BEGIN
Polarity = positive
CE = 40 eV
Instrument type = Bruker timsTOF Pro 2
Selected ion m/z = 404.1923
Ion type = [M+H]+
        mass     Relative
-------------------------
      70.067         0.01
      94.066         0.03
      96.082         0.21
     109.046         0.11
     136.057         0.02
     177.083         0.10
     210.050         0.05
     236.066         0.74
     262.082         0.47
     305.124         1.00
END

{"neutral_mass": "403.1842", "precursor_ion": "C20H27FN5OS+", "diagnostic_ions": "109.046 = fluorobenzyl", "formula": "C20H26FN5OS", "rdbe": "10", "groups": "amide; tertiary amine; aniline nitrogen; benzene ring; piperazine; pyrrolidine; aryl fluoride", "smiles": "CC(C(=O)N1CCCC1)N1CCN(c2nnc(Cc3ccc(F)cc3)s2)CC1"}
